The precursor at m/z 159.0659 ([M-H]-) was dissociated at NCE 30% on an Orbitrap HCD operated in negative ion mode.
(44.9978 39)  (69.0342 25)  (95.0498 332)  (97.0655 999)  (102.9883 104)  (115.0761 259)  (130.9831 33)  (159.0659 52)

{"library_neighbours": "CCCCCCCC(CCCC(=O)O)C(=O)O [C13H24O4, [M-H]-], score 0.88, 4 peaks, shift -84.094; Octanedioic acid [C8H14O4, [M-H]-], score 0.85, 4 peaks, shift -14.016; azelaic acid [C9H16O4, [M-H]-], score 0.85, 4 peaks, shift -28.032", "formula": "C7H12O4", "neutral_losses": "CO2 (carbon dioxide) to 115.0761", "np_class": "Fatty acids / Fatty Acids and Conjugates / Dicarboxylic acids", "smiles": "O=C(O)CCCCCC(=O)O", "name": "pimelic acid", "reported_from": "Caenorhabditis elegans"}
